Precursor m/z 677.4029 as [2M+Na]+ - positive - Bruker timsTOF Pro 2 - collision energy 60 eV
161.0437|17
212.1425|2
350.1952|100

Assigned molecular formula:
C18H25N5O
Assigned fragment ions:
350.1952 C18H25N5NaO+, 161.0437 C5H6N4NaO+
Assigned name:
3-(4-ethylphenyl)-N-[(1-methyl-1H-1,2,4-triazol-3-yl)methyl]piperidine-1-carboxamide
Translate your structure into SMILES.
CCc1ccc(C2CCCN(C(=O)NCc3ncn(C)n3)C2)cc1
